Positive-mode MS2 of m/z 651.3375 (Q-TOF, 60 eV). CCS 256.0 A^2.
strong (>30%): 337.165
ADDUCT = [2M+Na]+
FORMULA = C17H22N4O2
